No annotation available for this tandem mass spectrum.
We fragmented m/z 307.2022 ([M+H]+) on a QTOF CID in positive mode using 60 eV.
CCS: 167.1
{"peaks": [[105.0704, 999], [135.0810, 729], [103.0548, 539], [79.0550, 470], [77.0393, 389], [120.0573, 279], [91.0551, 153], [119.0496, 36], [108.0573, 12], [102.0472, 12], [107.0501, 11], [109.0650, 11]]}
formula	C17H26N2O3
smiles	COc1ccc(CCN2CCC(N(C)CC(=O)O)CC2)cc1
